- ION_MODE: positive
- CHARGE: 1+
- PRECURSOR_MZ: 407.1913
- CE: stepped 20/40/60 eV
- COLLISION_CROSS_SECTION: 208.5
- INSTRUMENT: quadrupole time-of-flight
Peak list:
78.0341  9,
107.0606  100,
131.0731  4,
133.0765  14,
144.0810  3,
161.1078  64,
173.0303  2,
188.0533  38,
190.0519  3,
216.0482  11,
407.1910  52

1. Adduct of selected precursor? [M+H]+
2. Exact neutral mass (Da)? 406.1827
3. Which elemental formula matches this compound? C23H26N4OS
4. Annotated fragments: 216.0482 C12H10NOS+; 188.0533 C11H10NS+; 161.1078 C10H13N2+; 144.0810 C10H10N+; 133.0765 C8H9N2+; 131.0731 C9H9N+; 107.0606 C6H7N2+; 78.0341 C5H4N+
5. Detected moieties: amide; benzene ring; pyridine; piperidine; thiazole
6. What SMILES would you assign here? Cc1ccc(-c2ncc(C(=O)N(C)C3CCN(c4ccccn4)CC3)s2)c(C)c1
